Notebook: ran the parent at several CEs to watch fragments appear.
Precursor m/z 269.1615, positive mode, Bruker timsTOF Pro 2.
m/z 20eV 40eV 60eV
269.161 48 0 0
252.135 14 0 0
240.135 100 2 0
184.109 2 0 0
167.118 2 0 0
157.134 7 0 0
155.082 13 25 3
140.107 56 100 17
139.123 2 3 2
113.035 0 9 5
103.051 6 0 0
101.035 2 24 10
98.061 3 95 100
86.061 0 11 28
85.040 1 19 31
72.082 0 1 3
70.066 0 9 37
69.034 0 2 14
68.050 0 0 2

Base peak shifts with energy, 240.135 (C11H18N3O3+) first, then 98.061 (C5H8NO+) at the top of the ramp.
Determine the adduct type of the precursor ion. [M+H]+
MolecularFormula: C12H20N4O3
SMILES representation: C(=O)(NCC(C)CN1CCCC1=O)C1CNC(=O)N1
